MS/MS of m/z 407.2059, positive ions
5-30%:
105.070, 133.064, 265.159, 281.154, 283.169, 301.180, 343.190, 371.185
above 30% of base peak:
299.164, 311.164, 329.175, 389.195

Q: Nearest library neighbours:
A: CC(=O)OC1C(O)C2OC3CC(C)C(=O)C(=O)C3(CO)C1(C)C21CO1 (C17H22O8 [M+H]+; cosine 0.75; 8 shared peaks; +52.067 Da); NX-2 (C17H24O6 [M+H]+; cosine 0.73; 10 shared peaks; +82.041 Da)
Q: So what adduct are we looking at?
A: [M+H]+
Q: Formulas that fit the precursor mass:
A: C22H30O7 (-1.3 ppm), C14H33F2N4O3PS (+1.8 ppm), C19H31FO8 (-4.1 ppm), C23H26N4O3 (-4.6 ppm); 51 CHNOPSFCl formulas within 5 ppm
Q: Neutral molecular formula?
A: C22H30O7
Q: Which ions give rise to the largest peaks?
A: 389.195 C22H29O6+, 329.175 C20H25O4+, 299.164 C19H23O3+
Q: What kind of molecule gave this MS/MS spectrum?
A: Lipids and lipid-like molecules / Prenol lipids
Q: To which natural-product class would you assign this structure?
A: Terpenoids; Diterpenoids
Q: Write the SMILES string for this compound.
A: C=C1C(=O)C23C(O)C1CCC2C12COC3(O)C(O)C1C(C)(C)CCC2OC(C)=O
Q: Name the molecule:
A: Lasiokaurin
Q: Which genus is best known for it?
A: Isodon
Q: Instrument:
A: Orbitrap ID-X, MSn scans merged into one pseudo-MS2
Q: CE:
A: merged NCE 15/20/40/60
